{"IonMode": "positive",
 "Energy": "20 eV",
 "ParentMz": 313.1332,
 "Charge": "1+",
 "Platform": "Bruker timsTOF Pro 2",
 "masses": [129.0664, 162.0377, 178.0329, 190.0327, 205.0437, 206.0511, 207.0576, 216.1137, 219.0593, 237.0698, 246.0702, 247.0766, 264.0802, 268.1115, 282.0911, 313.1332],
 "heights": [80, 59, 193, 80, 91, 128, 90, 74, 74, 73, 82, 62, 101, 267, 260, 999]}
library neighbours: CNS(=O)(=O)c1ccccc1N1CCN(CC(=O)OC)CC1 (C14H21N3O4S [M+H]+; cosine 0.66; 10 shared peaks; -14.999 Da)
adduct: [M+H]+
candidate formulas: C13H20N4O3S (+1.0 ppm), C13H18ClFN6 (-2.0 ppm), C18H17FN2O2 (-4.7 ppm), C12H25ClN2O3S (-4.9 ppm); 41 CHNOPSFCl formulas within 10 ppm
formula: C13H20N4O3S
groups: amide, tertiary amine, aniline nitrogen, sulfonamide, benzene ring, piperazine
smiles: CNS(=O)(=O)c1ccccc1N1CCN(CC(N)=O)CC1
name: 2-{4-[2-(methylsulfamoyl)phenyl]piperazin-1-yl}acetamide
